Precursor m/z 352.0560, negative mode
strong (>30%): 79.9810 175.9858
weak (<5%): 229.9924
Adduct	[M+Cl]-
Candidate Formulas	C12H19N3O3S2 (-0.6 ppm), C10H13F2N7OS (-1.4 ppm), C9H14F3N3O6 (+9.9 ppm); 59 CHNOPSFCl formulas within 10 ppm
Formula	C12H19N3O3S2
Fragments	79.9810 H2NO2S-
Smiles	Cc1sc(C(=O)N2CCCCC2CN)cc1S(N)(=O)=O
Instrument	Bruker timsTOF Pro 2
Collision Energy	60 eV
Ccs	179.1
